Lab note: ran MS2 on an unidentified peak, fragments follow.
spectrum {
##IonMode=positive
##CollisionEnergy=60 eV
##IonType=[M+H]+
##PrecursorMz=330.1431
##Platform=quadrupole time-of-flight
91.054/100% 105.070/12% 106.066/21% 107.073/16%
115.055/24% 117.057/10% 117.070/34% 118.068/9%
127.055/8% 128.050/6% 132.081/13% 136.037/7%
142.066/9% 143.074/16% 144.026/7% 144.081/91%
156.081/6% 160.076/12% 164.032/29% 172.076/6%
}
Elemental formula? C15H18F3N3O2
In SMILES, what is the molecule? CNC(=O)c1cc(C)ccc1NC1CCN(CC(F)(F)F)C1=O
